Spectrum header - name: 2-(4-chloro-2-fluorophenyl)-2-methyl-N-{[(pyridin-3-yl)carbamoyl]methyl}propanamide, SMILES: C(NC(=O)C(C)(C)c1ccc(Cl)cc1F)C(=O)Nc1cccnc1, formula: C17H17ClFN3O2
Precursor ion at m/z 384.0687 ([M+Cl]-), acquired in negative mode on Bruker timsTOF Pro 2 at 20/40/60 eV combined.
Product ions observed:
93.046:2[C5H5N2-] 93.049:2 157.055:3 160.052:8[C8H6N3O-] 164.026:2 194.037:13 206.040:6 208.052:17 234.031:3 328.085:100[C17H15ClN3O2-] 348.091:11[C17H16ClFN3O2-]
Collision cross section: 257.4
